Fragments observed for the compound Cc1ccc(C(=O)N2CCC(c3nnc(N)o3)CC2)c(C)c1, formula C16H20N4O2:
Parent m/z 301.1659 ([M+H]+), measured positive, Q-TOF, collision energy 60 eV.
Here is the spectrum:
<peaks>
133.065: 0.19 = C9H9O+
105.070: 1.00 = C8H9+
103.055: 0.32 = C8H7+
79.054: 0.47
77.039: 0.44 = C6H5+
</peaks>
CCS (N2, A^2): 172.8
